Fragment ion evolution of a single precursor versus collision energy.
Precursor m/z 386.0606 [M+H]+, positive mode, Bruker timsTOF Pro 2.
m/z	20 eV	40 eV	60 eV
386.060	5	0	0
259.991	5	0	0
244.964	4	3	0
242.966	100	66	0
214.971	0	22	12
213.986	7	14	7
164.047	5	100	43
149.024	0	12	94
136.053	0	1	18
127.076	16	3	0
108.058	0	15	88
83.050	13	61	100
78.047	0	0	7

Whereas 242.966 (C9H8BrO3+) is the most intense fragment under gentle conditions, 83.050 (C5H7O+) prevails under harsh ones.
Annotated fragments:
242.966 C9H8BrO3+; 214.971 C8H8BrO2+; 213.986 C8H9BrNO+; 164.047 C9H8O3+; 136.053 C8H8O2+; 127.076 C7H11O2+; 108.058 C7H8O+; 83.050 C5H7O+
Molecular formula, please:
C16H20BrNO5
Which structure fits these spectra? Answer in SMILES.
COc1ccc(C(NC(=O)CC2CCOCC2)C(=O)O)cc1Br
What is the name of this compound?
2-(3-bromo-4-methoxyphenyl)-2-[2-(oxan-4-yl)acetamido]acetic acid
